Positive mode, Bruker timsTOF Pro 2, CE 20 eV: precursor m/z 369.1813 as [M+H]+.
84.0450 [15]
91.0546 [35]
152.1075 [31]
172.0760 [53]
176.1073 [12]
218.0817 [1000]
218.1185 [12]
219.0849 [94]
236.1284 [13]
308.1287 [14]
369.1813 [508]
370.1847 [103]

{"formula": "C21H24N2O4", "diagnostic_ions": "91.0546 = benzyl/tropylium", "smiles": "O=C(CC1CN(Cc2ccccc2)CCO1)NC(C(=O)O)c1ccccc1"}
